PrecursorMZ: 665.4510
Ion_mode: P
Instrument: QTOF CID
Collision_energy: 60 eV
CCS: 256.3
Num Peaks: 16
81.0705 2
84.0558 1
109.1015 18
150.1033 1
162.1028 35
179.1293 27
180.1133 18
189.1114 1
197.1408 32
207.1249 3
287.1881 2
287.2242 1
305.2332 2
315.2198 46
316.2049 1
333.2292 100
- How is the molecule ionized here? [2M+H]+
- What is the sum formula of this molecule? C18H28N4O2
- Molecular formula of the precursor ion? C36H57N8O4+
- Which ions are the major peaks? 333.2292 C18H29N4O2+, 315.2198 C18H27N4O+, 197.1408 C9H17N4O+, 179.1293 C9H15N4+, 162.1028 C9H12N3+
- Tentative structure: Cn1cnnc1C1CC(O)C(CNC(=O)C2(C3CCC3)CCC2)C1
